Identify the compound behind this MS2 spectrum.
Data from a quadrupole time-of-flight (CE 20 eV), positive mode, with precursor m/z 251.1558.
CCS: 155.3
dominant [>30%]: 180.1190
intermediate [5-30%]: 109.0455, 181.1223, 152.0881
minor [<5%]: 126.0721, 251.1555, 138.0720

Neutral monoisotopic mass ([M+H]+): 251.1558 - 1.0073 = 250.1485 Da
Candidates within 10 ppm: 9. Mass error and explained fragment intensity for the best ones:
C16H23Cl -1.2 ppm, 0%
C14H19FN2O +1.5 ppm, 94%
C7H16F2N8 +7.7 ppm, 82%
C9H22N4O2S +8.7 ppm, 79%
C14H19FN2O (+1.5 ppm, RDBE 6) gives the best fit to the product ions.
Product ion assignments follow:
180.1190 C11H15FN+, loss of C3H5NO
152.0881 C9H11FN+, loss of C5H9NO
126.0721 C7H9FN+, loss of C7H11NO
109.0455 C7H6F+, loss of C7H14N2O; fluorobenzyl
Structural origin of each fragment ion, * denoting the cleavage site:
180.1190 *N(Cc1ccccc1F)C1CCC1
126.0721 *N(*)Cc1ccccc1F
109.0455 *Cc1ccccc1F
Verdict: (2R)-2-amino-N-cyclobutyl-N-[(2-fluorophenyl)methyl]propanamide, formula C14H19FN2O, SMILES CC(N)C(=O)N(Cc1ccccc1F)C1CCC1.
